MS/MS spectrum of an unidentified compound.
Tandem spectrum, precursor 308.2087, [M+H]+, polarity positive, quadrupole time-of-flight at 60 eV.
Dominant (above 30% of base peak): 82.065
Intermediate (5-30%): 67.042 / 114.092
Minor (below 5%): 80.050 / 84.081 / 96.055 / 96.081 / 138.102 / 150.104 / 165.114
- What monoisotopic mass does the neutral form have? 307.2008
- Mass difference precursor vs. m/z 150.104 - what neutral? C7H14N2O2
- Neutral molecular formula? C15H25N5O2
- Annotation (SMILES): COC1CC(C(=O)NCc2nnc3n2CCCCC3)N(C)C1
